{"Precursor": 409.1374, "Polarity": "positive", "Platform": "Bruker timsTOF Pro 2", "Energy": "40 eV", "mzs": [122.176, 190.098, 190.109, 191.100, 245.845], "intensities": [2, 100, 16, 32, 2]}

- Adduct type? [M+Na]+
- Uncharged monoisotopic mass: 386.1478
- Candidate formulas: C20H22N2O6 (+1.0 ppm), C13H19F5N6O2 (-2.0 ppm), C10H23FN8O5S (-3.7 ppm), C17H27Cl2F3N2 (-5.6 ppm), C16H28ClFO7 (-6.7 ppm); 116 CHNOPSFCl formulas within 10 ppm
- Neutral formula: C20H22N2O6
- Product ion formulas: 190.098 C12H14O2+
- Please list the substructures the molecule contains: carboxylic acid, amide, methoxy, benzene ring, pyridine
- Can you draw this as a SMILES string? COc1cc2c(cc1OC)C(CC(=O)O)N(C(=O)c1cccc(=O)n1C)CC2
